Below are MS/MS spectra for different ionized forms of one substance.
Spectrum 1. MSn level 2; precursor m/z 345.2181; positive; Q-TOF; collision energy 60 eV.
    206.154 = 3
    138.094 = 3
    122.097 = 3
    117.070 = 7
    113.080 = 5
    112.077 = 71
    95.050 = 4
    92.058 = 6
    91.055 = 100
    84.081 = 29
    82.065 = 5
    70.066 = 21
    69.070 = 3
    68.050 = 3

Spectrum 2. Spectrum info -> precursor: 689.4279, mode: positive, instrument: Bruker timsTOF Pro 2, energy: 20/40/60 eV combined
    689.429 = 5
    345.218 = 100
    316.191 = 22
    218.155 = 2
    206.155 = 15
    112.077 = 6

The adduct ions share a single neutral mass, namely 344.2108 from 345.2181 as [M+H]+, 344.2103 from 689.4279 as [2M+H]+.
What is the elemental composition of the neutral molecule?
C20H28N2O3
Identify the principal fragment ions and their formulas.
from the [2M+H]+ precursor, 345.218 C20H29N2O3+, 316.191 C19H26NO3+, 206.155 C13H20NO+, 112.077 C6H10NO+
Give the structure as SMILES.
CC1(C(=O)N2CCC(OCCCc3ccccc3)C2)CCC(=O)NC1
Common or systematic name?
5-methyl-5-[3-(3-phenylpropoxy)pyrrolidine-1-carbonyl]piperidin-2-one
